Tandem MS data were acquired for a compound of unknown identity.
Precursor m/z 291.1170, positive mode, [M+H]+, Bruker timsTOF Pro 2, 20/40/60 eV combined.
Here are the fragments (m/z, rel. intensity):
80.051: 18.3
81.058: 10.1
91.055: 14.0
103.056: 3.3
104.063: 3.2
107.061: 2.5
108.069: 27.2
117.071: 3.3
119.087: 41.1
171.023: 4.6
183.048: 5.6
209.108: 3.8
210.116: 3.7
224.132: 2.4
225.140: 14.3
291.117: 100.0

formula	C15H18N2O2S
smiles	Cc1ccnc(NS(=O)(=O)c2ccc(C)c(C)c2C)c1
